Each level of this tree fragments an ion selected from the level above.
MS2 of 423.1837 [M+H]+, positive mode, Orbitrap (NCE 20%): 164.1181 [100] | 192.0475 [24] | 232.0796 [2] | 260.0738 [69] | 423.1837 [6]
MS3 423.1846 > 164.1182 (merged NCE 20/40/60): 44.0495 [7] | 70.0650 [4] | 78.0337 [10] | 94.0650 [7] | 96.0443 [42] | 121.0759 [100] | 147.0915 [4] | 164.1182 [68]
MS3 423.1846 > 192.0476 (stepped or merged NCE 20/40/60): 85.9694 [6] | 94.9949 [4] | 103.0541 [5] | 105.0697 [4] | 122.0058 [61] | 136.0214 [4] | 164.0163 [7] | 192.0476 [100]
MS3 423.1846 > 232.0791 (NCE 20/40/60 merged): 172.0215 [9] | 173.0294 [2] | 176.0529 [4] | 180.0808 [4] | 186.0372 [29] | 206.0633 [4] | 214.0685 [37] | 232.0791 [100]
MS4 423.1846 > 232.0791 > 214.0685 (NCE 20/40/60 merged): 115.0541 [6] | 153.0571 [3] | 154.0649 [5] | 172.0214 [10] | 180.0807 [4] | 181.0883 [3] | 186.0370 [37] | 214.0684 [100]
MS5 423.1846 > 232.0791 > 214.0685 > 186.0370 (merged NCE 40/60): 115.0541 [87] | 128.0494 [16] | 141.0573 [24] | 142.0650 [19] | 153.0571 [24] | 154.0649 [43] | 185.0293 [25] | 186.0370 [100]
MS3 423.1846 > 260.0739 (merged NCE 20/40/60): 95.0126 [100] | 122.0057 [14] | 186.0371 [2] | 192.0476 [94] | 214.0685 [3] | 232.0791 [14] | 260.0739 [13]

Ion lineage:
C23H27N4O2S+ -(C14H13NO2S)-> C9H14N3+
C23H27N4O2S+ -(C13H17N3O)-> C10H10NOS+
C23H27N4O2S+ -(C10H13N3O)-> C13H14NOS+ -(H2O)-> C13H12NS+ -(C2H4)-> C11H8NS+
C23H27N4O2S+ -(C9H13N3)-> C14H14NO2S+
{"formula": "C23H26N4O2S", "smiles": "c1ccnc(N2CCN(Cc3c(NC(=O)c4ccco4)sc4c3CCCC4)CC2)c1"}
